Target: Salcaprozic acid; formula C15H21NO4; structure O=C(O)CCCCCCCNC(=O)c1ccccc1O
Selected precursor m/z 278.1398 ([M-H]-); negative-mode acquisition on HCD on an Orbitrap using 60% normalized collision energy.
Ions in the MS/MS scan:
abundant (30-100%): 93.0342 [C6H5O-],118.0296 [C7H4NO-]. less abundant (5-30%): 158.1185 [C8H16NO2-],41.9981 [CNO-]. low abundance (0-5%): 65.0393 [C5H5-],140.1080 [C8H14NO-].
